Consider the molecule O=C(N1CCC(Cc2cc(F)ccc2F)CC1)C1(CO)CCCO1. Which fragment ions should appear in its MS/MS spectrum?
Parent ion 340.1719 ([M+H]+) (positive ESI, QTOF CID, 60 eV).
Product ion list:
Tall (30-100%):
127.036
Medium (5-30%):
101.060 133.046 141.052 151.036 153.052 212.125
Short (0-5%):
83.050 101.021 101.039 107.030 121.045 167.068
CCS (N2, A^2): 179.8
